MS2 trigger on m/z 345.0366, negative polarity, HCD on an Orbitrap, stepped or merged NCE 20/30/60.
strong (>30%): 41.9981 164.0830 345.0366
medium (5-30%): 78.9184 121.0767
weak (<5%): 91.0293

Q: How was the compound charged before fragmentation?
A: [M-H]-
Q: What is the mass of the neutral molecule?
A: 346.0429
Q: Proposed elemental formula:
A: C15H15BrN4O
Q: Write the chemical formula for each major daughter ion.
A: 164.0830 C8H10N3O-, 121.0767 C7H9N2-, 78.9184 Br-, 41.9981 CNO-
Q: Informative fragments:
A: 78.9184 = bromide, 41.9981 = cyanate
Q: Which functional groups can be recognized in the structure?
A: amide; benzene ring; pyrazole; aryl bromide
Q: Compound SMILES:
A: O=C(NN=Cc1ccc(Br)cc1)c1n[nH]c2c1CCCC2
